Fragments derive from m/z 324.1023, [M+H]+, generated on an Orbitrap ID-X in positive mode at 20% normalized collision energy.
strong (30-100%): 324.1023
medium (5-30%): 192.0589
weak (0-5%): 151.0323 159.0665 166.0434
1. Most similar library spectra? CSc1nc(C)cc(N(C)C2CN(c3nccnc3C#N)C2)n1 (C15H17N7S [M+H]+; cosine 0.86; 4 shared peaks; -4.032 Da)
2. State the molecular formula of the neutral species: C15H13N7S
3. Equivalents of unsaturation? 13
4. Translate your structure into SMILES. CN(c1ncnc2ccsc12)C1CN(c2nccnc2C#N)C1
